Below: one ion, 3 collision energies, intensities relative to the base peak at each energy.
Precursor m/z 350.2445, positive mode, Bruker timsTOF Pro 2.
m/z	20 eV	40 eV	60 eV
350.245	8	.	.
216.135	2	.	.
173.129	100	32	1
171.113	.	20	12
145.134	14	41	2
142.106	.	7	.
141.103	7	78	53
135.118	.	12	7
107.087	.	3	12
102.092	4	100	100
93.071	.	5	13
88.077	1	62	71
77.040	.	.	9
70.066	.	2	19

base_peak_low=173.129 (C8H17N2O2+); base_peak_high=102.092 (C5H12NO+)
Question: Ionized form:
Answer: [M+H]+
Question: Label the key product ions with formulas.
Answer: 173.129 C8H17N2O2+; 171.113 C8H15N2O2+; 145.134 C7H17N2O+; 141.103 C7H13N2O+; 135.118 C10H15+; 107.087 C8H11+; 102.092 C5H12NO+; 93.071 C7H9+
Question: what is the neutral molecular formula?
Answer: C19H31N3O3
Question: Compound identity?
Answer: 4-(2-methoxyethyl)-3-oxo-N-{tricyclo[5.2.1.0,2,6]decan-8-yl}-1,4-diazepane-1-carboxamide
Question: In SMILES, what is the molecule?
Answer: COCCN1CCCN(C(=O)NC2CC3CC2C2CCCC32)CC1=O
